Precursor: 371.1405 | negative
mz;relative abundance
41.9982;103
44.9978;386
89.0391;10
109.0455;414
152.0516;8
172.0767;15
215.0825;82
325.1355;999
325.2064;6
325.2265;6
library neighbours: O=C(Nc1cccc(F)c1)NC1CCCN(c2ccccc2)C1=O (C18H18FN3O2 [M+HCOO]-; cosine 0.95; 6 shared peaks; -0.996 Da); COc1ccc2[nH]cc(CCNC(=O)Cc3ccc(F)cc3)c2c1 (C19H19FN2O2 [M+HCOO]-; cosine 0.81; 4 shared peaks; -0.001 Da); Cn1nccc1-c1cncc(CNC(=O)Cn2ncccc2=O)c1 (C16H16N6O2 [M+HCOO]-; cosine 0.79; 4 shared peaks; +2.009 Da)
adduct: [M+HCOO]-
neutral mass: 326.1431
candidate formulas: C15H28Cl2O3 (+2.3 ppm), C19H19FN2O2 (-2.3 ppm), C13H27ClN2O3S (-2.4 ppm), C10H21F2N6O2P (-2.7 ppm), C12H19FN8S (-4.4 ppm); 23 CHNOPSFCl formulas within 5 ppm
formula: C19H19FN2O2
smiles: O=C(Cc1cccc(F)c1)NC1CCC(=O)NC1c1ccccc1
name: rac-2-(3-fluorophenyl)-N-[(2R,3S)-6-oxo-2-phenylpiperidin-3-yl]acetamide
instrument: Orbitrap ID-X
collision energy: merged NCE 15/20/60
